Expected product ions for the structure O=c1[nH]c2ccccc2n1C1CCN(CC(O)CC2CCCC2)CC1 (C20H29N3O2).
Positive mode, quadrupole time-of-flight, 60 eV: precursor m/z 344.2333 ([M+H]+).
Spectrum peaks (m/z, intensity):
strong (>30%): 173.072 187.087
medium (5-30%): 84.082 96.082 98.097 130.066 131.073 135.056 145.078 147.056 158.048 201.103
